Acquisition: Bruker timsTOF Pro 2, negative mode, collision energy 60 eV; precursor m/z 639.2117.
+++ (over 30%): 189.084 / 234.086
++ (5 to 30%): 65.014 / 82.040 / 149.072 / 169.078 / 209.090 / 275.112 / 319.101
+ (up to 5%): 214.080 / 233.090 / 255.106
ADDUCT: [2M-H]-
FORMULA: C12H15F3N4O3
FRAGMENTS: 189.084 C8H11F2N2O-; 149.072 C8H9N2O-; 82.040 C3H4N3-; 65.014 C3HN2-
GROUPS: carboxylic acid; amide; tertiary amine; piperidine; pyrazole; trifluoromethyl
SMILES: O=C(O)c1cc(NC(=O)C2CCCN(CC(F)(F)F)C2)n[nH]1
